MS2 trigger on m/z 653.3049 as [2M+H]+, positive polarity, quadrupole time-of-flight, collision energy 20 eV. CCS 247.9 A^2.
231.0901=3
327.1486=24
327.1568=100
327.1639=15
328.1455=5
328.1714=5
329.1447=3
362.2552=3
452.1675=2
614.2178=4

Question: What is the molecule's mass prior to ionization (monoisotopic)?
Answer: 326.1491
Question: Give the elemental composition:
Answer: C16H18N6O2
Question: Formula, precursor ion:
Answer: C32H37N12O4+
Question: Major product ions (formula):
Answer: 327.1568 C16H19N6O2+
Question: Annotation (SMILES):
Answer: c1(C)[nH]nc(C)c1C1COCCN1C(=O)c1ccc2[nH]nnc2c1
